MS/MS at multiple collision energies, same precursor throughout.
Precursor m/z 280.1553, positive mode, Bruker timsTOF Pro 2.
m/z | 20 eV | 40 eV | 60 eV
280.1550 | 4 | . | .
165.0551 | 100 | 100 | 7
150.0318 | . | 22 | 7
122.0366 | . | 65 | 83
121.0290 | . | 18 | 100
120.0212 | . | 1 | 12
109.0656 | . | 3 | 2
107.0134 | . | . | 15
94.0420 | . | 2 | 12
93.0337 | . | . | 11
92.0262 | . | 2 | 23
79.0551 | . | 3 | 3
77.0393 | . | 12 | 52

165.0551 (C9H9O3+) is most intense at low collision energy but is overtaken by 121.0290 (C7H5O2+) at high collision energy.
1. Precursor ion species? [M+H]+
2. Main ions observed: 165.0551 C9H9O3+, 122.0366 C7H6O2+, 121.0290 C7H5O2+, 120.0212 C7H4O2+, 107.0134 C6H3O2+, 94.0420 C6H6O+, 93.0337 C6H5O+, 92.0262 C6H4O+
3. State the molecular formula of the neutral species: C15H21NO4
4. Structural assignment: COc1cccc(C(=O)N2CCOCC(C)C2)c1OC
